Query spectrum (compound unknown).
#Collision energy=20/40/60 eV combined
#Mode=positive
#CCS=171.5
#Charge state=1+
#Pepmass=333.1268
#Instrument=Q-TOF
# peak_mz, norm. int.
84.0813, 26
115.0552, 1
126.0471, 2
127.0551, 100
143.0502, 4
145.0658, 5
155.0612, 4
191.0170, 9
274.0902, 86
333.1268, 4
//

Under [M+H]+, neutral M equals 333.1268 - 1.0073 = 332.1195 Da.
Entry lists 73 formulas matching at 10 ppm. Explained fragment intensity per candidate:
C8H22FN6O3PS -0.2 ppm, 100%
C17H20N2O3S +0.2 ppm, 100%
C15H14F2N6O -0.6 ppm, 100%
Tie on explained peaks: C17H20N2O3S vs C15H14F2N6O. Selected C17H20N2O3S at +0.2 ppm, RDBE 9.
The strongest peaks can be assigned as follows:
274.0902 C15H16NO2S+, loss of C2H5NO
191.0170 C10H7O2S+, loss of C7H14N2O
127.0551 C10H7+, loss of C7H14N2O3S
84.0813 C5H10N+, loss of C12H11NO3S; tetrahydropyridinium (piperidine type)
Final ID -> c1cc(S(=O)(=O)N2CCCCC2C(=O)NC)c2ccccc2c1 | C17H20N2O3S
